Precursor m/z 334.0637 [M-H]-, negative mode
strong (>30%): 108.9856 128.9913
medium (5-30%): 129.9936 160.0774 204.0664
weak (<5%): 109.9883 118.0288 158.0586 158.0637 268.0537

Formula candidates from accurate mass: C11H15F5NO3P (0.0 ppm), C17H15ClFNO3 (-4.4 ppm), C11H7F2N9O2 (+5.7 ppm), C12H15ClFN3O5 (+7.6 ppm), C16H9F4N3O (+8.4 ppm); 90 CHNOPSFCl formulas within 10 ppm
Provide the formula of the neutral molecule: C17H15ClFNO3
Structure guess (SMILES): CC(Cc1ccc(NC(=O)c2ccc(Cl)cc2F)cc1)C(=O)O
Which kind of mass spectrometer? Bruker timsTOF Pro 2
CE: 40 eV
Collision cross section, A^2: 182.9
